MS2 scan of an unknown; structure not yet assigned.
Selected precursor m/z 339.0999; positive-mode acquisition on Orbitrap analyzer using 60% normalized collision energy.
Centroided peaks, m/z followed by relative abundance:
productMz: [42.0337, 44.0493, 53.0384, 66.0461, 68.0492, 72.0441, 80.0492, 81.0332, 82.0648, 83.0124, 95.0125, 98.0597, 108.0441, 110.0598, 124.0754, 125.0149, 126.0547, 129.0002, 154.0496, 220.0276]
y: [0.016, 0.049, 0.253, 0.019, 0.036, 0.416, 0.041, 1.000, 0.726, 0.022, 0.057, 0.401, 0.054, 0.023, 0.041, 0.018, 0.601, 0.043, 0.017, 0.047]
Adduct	[M+H]+
Neutral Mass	338.0936
Precursor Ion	C15H19N2O5S+
Fragments	126.0547 C6H8NO2+, 108.0441 C6H6NO+, 98.0597 C5H8NO+, 95.0125 C5H3O2+, 82.0648 C5H8N+, 81.0332 C5H5O+, 72.0441 C3H6NO+, 53.0384 C4H5+
Formula	C15H18N2O5S
Rdbe	8
Groups	amide; sulfonamide; furan
Smiles	CN(C)C(=O)c1ccc(S(=O)(=O)N(Cc2ccco2)C2CC2)o1
